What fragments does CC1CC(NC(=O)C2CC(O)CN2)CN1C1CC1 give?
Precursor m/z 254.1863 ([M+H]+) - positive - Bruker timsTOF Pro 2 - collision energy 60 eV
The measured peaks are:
strong (>30%): 82.0653 86.0601 108.0814
medium (5-30%): 68.0492 80.0503 81.0703 84.0802 94.0656 124.1126
weak (<5%): 77.0395 79.0543 93.0577 96.0812 109.0893 122.0960 126.0909
CCS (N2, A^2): 157.0
